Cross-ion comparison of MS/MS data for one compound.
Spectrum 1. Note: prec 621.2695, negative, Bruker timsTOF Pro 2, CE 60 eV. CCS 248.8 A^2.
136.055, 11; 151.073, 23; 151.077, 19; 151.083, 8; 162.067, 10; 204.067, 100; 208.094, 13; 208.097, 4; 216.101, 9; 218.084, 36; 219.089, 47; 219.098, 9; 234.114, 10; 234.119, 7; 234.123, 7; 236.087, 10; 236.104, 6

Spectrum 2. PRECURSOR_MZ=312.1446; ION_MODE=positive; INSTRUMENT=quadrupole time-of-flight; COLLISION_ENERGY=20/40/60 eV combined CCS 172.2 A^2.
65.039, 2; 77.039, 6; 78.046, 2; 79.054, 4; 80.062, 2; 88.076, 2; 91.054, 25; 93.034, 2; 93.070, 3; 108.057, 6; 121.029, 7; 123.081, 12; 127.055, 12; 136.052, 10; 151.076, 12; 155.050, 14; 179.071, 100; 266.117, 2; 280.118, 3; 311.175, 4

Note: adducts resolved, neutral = 311.1384 from 621.2695 as [2M-H]-, 311.1373 from 312.1446 as [M+H]+.
formula	C15H21NO6
fragments	from the [M+H]+ precursor, 179.071 C10H11O3+; 151.076 C9H11O2+; 136.052 C8H8O2+; 123.081 C8H11O+; 91.054 C7H7+
smiles	COCCN(CC(=O)O)C(=O)c1cc(OC)c(C)c(OC)c1
name	2-[1-(3,5-dimethoxy-4-methylphenyl)-N-(2-methoxyethyl)formamido]acetic acid
